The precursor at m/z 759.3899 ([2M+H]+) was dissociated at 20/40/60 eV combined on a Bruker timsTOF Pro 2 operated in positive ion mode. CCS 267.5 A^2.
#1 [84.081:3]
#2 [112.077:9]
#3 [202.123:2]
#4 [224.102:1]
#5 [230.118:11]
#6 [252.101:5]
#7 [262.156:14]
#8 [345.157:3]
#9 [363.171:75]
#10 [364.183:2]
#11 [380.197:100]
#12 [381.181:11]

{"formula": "C22H25N3O3", "diagnostic_ions": "84.081 = tetrahydropyridinium (piperidine type)", "name": "N-(5-carbamoyl-2-methylphenyl)-1-(2-phenylacetyl)piperidine-3-carboxamide", "smiles": "Cc1ccc(C(N)=O)cc1NC(=O)C1CCCN(C(=O)Cc2ccccc2)C1"}
